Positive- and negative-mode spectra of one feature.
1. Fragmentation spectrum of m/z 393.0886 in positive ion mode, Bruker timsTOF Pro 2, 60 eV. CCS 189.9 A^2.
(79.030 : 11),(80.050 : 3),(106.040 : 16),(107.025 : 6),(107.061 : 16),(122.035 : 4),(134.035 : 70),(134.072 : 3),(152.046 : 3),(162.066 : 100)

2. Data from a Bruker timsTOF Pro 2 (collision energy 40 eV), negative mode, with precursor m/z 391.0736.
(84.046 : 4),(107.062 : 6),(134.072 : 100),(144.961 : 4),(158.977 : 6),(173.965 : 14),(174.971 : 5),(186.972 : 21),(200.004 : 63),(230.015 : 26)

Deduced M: 392.0813 from 393.0886 as [M+H]+, 392.0809 from 391.0736 as [M-H]-.
{"formula": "C18H18Cl2N4O2", "fragments": "from the [M+H]+ precursor, 162.066 C8H8N3O+, 134.035 C6H4N3O+, 107.061 C6H7N2+, 106.040 C5H4N3+, 79.030 C4H3N2+", "smiles": "O=C(Nc1cnc(C2CC2)nc1)N1CCOC(c2ccc(Cl)c(Cl)c2)C1"}
